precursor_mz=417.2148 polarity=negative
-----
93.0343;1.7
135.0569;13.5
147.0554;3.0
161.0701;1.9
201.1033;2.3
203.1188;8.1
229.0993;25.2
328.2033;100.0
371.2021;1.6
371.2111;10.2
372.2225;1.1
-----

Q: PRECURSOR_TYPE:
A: [M+HCOO]-
Q: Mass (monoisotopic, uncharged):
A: 372.2161
Q: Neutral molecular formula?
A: C20H28N4O3
Q: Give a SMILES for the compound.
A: CC1CCCN(C(=O)C2CCN(C(=O)c3cccc(NC(N)=O)c3)CC2)C1
Q: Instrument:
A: Bruker timsTOF Pro 2
Q: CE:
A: 40 eV
Q: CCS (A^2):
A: 204.0
